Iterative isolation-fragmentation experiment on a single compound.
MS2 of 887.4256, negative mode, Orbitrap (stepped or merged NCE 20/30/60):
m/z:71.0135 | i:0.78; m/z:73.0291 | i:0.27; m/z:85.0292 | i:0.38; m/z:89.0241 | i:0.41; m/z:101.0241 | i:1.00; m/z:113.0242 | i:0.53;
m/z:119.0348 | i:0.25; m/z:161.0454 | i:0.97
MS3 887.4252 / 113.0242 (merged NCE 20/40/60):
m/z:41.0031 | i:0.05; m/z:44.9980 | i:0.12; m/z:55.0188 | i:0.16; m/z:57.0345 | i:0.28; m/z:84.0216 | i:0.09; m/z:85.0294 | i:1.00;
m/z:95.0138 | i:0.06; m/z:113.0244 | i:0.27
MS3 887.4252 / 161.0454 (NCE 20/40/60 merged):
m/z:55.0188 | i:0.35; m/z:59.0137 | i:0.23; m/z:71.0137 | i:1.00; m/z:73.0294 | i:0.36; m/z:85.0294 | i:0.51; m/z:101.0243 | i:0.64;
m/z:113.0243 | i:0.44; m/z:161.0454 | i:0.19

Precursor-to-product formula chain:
C43H67O19-, minus C38H62O16 gives C5H5O3-
C43H67O19-, minus C37H58O14 gives C6H9O5-
1. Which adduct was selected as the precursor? [M+HCOO]-
2. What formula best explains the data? C42H66O17
3. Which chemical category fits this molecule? Steroid lactones
4. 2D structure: C1(OC2CCC3(C)C(CCC4C3CCC3(C)C(C5=CC(=O)OC5)CCC43O)C2)CC(OC)C(OC2OC(COC3OC(CO)C(O)C(O)C3O)C(O)C(O)C2O)C(C)O1
5. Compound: Echujin
6. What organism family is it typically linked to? Apocynaceae
